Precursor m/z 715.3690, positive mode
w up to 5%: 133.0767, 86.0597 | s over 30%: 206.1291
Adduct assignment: [2M+H]+. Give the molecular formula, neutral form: C18H23N5O3. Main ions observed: 206.1291 C11H16N3O+, 133.0767 C8H9N2+. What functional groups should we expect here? amide; methoxy; pyridine; pyrazole. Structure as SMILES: COc1ncccc1C(=O)NC1CCCc2cn(CC(=O)N(C)C)nc21. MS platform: Bruker timsTOF Pro 2. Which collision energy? 60 eV. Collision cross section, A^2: 248.6.
